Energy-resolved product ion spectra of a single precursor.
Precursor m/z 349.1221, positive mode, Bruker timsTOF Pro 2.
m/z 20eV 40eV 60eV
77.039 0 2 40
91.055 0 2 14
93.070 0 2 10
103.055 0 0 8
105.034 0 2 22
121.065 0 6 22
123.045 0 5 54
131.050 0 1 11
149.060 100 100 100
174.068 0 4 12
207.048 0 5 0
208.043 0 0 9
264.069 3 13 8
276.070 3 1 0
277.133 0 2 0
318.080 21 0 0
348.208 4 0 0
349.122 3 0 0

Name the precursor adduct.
[M+H]+
Candidate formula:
C17H20N2O4S
SMILES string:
Cc1csc(=O)n1CCC(=O)N(C)Cc1ccc2c(c1)OCCO2
